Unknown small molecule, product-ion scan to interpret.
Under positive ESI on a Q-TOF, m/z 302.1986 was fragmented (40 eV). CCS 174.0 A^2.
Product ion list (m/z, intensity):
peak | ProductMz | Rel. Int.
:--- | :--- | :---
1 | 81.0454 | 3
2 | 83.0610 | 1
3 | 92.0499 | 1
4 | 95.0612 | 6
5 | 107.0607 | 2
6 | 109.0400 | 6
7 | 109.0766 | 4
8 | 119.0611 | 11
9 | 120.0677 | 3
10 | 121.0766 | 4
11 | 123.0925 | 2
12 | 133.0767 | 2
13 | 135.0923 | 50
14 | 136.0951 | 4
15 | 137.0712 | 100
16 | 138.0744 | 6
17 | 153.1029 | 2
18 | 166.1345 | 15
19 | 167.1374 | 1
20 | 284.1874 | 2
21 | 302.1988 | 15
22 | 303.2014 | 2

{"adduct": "[M+H]+", "formula": "C16H23N5O", "smiles": "CCCc1[nH]ncc1C(=O)N(C)CC1CCc2nccn2C1"}
